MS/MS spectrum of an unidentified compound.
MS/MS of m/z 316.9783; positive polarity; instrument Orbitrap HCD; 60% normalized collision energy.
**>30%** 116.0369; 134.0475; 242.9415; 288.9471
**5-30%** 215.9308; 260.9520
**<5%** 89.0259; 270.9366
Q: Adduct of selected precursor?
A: [M+H]+
Q: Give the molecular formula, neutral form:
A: C10H9IN2O2
Q: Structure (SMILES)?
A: CCOC(=O)c1cccn2c(I)cnc12
